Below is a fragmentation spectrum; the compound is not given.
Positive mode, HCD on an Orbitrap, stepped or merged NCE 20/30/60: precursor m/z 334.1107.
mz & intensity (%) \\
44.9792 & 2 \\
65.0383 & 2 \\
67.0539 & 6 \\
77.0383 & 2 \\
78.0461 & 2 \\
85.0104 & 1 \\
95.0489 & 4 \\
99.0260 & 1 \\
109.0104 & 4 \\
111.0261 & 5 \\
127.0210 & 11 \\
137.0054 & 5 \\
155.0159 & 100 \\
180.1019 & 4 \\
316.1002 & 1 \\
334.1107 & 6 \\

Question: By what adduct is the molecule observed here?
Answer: [M+H]+
Question: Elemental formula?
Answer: C17H19NO4S
Question: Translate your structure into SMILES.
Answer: Cc1sc(C(=O)O)cc1CN(C)CC1COc2ccccc2O1
